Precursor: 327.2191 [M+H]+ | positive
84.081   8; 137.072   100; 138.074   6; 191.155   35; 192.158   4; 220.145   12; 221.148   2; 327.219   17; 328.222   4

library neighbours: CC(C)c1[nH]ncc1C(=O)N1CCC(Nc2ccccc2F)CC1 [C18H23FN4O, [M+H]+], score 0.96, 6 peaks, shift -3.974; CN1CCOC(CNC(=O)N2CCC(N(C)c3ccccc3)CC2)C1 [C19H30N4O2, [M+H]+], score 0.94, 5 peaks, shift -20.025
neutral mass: 326.2107
candidate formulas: C17H31N2O2P (-1.5 ppm), C18H31ClN2O (-2.0 ppm), C19H26N4O (+3.6 ppm), C11H30N6O3S (+5.6 ppm); 18 CHNOPSFCl formulas within 10 ppm
formula: C19H26N4O
fragments: 220.145 C12H18N3O+, 191.155 C12H19N2+, 137.072 C7H9N2O+
smiles: Cc1cccc(NC2CCN(C(=O)c3cn[nH]c3C(C)C)CC2)c1
instrument: Bruker timsTOF Pro 2
collision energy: 20 eV
